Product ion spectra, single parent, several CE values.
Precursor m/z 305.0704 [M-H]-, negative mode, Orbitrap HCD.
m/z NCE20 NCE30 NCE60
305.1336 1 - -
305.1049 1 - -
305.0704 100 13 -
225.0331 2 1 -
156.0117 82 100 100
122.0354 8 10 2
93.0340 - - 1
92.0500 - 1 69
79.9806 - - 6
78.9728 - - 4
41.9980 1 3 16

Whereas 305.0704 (C13H13N4O3S-) is the most intense fragment under gentle conditions, 156.0117 (C6H6NO2S-) prevails under harsh ones.
Annotate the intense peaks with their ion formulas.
156.0117 C6H6NO2S-; 41.9980 CNO-
Candidate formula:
C13H14N4O3S
Name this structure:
N-{2-[(phenylsulfonyl)amino]ethyl}pyrazine-2-carboxamide
Q: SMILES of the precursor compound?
O=C(NCCNS(=O)(=O)c1ccccc1)c1cnccn1
